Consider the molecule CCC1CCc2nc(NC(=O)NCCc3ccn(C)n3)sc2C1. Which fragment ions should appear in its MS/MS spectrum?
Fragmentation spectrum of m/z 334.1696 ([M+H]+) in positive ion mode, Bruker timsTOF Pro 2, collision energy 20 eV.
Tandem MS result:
dominant (above 30% of base peak): m/z 126.103 209.075
intermediate (5-30%): m/z 109.076
minor (below 5%): m/z 211.073
CCS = 183.4
